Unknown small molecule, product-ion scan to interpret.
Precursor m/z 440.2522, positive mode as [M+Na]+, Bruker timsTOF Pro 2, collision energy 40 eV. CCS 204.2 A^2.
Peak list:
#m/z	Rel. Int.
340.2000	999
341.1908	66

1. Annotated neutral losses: C5H8O2 (a Boc group, as isobutene + CO2) to 340.2000
2. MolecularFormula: C23H35N3O4
3. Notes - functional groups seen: amide, aniline nitrogen, carbamate, benzene ring, piperidine, morpholine
4. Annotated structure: C1CN(c2ccccc2CN(C)C(=O)C2CCCN(C(=O)OC(C)(C)C)C2)CCO1
